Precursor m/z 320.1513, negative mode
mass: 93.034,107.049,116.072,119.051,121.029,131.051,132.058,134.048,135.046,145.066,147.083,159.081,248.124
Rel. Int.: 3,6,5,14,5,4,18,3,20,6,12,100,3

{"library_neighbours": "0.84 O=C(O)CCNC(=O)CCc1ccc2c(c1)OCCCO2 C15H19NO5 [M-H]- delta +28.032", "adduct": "[M-H]-", "formula": "C17H23NO5", "smiles": "c1(CCC(=O)N(CC)CCC(=O)O)ccc2c(c1)OCCCO2", "name": "3-[3-(3,4-dihydro-2H-1,5-benzodioxepin-7-yl)-N-ethylpropanamido]propanoic acid", "instrument": "Bruker timsTOF Pro 2", "collision_energy": "60 eV", "ccs": "182.7"}
